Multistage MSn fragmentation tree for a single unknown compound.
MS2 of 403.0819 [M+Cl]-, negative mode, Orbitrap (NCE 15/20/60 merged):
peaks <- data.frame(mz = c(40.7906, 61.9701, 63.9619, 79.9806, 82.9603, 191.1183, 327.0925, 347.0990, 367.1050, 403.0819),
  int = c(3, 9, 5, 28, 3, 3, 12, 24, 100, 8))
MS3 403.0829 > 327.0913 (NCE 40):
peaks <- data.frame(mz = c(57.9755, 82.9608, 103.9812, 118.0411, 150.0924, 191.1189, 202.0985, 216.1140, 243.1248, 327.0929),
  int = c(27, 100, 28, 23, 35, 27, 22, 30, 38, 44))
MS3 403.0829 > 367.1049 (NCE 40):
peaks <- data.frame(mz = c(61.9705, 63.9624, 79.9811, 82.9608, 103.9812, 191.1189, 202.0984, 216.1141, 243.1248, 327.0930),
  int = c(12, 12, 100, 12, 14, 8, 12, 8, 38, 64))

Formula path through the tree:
C13H19ClF3N4O3S- -(ClH)-> C13H18F3N4O3S-
FORMULA	C13H19F3N4O3S
SMILES	Cc1nn(CC(F)(F)F)cc1C(=O)N1CCCC(CS(N)(=O)=O)C1
